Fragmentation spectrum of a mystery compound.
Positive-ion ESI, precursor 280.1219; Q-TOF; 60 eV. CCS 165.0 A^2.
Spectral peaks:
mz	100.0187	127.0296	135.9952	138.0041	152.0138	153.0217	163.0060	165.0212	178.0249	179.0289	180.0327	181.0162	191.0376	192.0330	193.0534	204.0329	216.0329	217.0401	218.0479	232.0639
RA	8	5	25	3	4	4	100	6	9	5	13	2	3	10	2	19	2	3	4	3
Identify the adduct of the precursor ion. [M+H]+
Determine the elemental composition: C14H18ClN3O
Please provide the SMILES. CC(C)C(C)(O)CNc1ccc2cc(Cl)cnc2n1
